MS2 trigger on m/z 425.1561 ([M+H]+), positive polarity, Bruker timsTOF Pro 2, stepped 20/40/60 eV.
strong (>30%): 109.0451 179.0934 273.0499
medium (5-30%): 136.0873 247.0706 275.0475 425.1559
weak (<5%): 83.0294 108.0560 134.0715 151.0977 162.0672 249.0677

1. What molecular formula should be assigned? C21H21FN6OS
2. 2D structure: Cc1nn(Cc2ccc(F)cc2)c2sc(C(=O)N3CCCCC3c3nc[nH]n3)cc12
